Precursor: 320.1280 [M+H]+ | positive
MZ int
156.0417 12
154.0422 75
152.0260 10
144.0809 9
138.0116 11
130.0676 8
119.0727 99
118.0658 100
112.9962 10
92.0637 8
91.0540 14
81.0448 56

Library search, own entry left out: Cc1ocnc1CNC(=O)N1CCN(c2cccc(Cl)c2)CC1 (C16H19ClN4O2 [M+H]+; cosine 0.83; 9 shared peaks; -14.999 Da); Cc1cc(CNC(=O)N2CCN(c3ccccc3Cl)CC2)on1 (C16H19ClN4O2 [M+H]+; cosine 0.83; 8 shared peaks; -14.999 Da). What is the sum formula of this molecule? C15H18ClN5O. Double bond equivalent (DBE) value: 9. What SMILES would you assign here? O=C(NCc1cc[nH]n1)N1CCN(c2cccc(Cl)c2)CC1. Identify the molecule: 4-(3-chlorophenyl)-N-[(1H-pyrazol-3-yl)methyl]piperazine-1-carboxamide. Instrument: Bruker timsTOF Pro 2. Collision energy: 60 eV. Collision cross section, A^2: 179.0.
